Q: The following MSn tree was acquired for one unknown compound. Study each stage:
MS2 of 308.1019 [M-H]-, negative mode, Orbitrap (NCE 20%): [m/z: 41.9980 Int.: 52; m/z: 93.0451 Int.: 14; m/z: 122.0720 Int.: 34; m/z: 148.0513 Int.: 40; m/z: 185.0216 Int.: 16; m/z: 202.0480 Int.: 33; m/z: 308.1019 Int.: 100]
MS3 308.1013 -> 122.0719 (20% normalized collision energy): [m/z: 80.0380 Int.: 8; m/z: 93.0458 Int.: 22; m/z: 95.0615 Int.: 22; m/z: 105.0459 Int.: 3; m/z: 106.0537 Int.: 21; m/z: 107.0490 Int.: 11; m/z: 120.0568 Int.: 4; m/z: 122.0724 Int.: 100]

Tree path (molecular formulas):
C15H13F3N3O- -(C9H5F3O)-> C6H8N3-
Formula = C15H14F3N3O
Name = 1-{1H,4H,5H,6H,7H-IMIDAZO[4,5-C]PYRIDIN-5-YL}-2-[3-(TRIFLUOROMETHYL)PHENYL]ETHAN-1-ONE
Smiles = O=C(Cc1cccc(C(F)(F)F)c1)N1CCc2nc[nH]c2C1
